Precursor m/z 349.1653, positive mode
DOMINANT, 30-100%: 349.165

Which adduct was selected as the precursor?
[M+H]+
Formulas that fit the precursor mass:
C10H18F2N10O2 (-0.6 ppm), C20H20N4O2 (-1.7 ppm), C11H22FN8O2P (-2.0 ppm), C9H25FN6O5S (-3.1 ppm), C14H25ClF4N2O (-3.2 ppm); 30 CHNOPSFCl formulas within 5 ppm
Which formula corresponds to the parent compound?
C20H20N4O2
Q: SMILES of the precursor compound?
CCc1cc(=O)n(CC(=O)Nc2ccccc2C)c(-c2ccncc2)n1
Which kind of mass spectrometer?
Orbitrap ID-X
Which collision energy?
20% (normalized)
